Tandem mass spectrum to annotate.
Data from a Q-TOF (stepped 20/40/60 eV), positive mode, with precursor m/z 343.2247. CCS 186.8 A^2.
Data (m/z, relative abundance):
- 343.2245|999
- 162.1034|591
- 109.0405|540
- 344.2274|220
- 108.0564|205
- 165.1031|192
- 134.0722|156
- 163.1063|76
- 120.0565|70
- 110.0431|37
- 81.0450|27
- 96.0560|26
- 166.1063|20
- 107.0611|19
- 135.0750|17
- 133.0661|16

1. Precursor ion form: [M+H]+
2. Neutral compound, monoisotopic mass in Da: 342.2168
3. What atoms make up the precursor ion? C18H27N6O+
4. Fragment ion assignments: 165.1031 C9H13N2O+; 162.1034 C9H12N3+; 134.0722 C7H8N3+; 109.0405 C5H5N2O+; 108.0564 C5H6N3+
5. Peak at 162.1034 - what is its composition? C9H12N3+
6. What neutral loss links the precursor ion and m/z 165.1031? C9H14N4
7. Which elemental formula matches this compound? C18H26N6O
8. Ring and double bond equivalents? 9
9. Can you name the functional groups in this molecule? amide, piperidine, pyrazole
10. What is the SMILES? CCC(C)n1nc(C(=O)NC2CCCN(c3cccnn3)C2)cc1C
